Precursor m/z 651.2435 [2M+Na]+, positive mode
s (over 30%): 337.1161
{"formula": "C17H18N2O4", "instrument": "Bruker timsTOF Pro 2", "collision_energy": "20 eV", "ccs": "244.6"}
